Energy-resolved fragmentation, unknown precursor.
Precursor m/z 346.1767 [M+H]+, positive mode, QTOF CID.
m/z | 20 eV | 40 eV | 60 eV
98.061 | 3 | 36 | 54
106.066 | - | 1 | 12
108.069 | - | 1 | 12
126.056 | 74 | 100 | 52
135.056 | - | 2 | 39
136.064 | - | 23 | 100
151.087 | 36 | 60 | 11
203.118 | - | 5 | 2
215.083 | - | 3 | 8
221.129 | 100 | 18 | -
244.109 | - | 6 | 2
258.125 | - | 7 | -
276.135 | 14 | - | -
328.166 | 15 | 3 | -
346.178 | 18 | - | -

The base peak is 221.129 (C12H17N2O2+) when the collision energy is low and 136.064 (C7H8N2O+) when it is high.
Question: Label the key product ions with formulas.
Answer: 328.166 C18H22N3O3+; 276.135 C14H18N3O3+; 221.129 C12H17N2O2+; 151.087 C8H11N2O+; 136.064 C7H8N2O+; 135.056 C7H7N2O+; 126.056 C6H8NO2+; 108.069 C6H8N2+
Question: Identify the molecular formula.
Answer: C18H23N3O4
Question: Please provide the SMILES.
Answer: CN1C(=O)C(C)(C)COc2ccc(NC(=O)CC3CCNC3=O)cc21
